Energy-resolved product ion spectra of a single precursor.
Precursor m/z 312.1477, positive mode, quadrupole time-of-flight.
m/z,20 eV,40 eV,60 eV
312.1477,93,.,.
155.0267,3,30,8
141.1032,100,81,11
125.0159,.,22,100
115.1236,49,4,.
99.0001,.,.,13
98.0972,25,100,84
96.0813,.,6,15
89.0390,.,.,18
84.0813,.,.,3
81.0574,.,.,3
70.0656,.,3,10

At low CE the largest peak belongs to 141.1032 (C7H13N2O+); by high CE, 125.0159 (C7H6Cl+) is largest.
Adduct: [M+H]+
Fragments: 155.0267 C8H8ClO+, 141.1032 C7H13N2O+, 125.0159 C7H6Cl+, 115.1236 C6H15N2+, 99.0001 C5H4Cl+, 98.0972 C6H12N+, 96.0813 C6H10N+, 89.0390 C7H5+
Formula: C15H22ClN3O2
Smiles: COc1cc(Cl)ccc1CNC(=O)NCC1CCCN1C
